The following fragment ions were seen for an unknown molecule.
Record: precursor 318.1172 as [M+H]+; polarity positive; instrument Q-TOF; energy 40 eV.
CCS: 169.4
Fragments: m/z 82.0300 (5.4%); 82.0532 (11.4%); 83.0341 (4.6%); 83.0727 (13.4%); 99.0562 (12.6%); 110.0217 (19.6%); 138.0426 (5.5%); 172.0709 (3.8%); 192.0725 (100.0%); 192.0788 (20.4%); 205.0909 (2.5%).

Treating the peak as [M+H]+ leaves a neutral of 318.1172 - 1.0073 = 317.1099 Da.
Formula: C12H14F3N5O2, -0.1 ppm, RDBE 7 (one of 46 candidates at 10 ppm).
Key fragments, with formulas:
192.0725 C7H9F3N3+, loss of C5H6N2O2
99.0562 C4H7N2O+, loss of C8H8F3N3O
82.0532 C4H6N2+, loss of C8H9F3N3O2
Rough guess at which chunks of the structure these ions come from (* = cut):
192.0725 *C(C)Nc1cnn(CC(F)(F)F)c1
99.0562 *Nc1cc(C)no1
82.0532 *Cn1cc(*)cn1
With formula C12H14F3N5O2, the structure that explains the spectrum is Cc1cc(NC(=O)C(C)Nc2cnn(CC(F)(F)F)c2)on1.
